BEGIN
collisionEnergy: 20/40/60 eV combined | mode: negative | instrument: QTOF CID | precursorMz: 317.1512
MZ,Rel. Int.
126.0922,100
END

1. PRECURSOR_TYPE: [M-H]-
2. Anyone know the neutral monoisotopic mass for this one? 318.1580
3. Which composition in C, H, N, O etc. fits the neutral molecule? C17H22N2O4
4. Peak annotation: 126.0922 C7H12NO-
5. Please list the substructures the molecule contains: carboxylic acid, amide, tertiary amine, benzene ring, piperidine
6. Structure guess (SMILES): O=C(O)C1c2ccccc2OCCN1CC(=O)N1CCCCC1
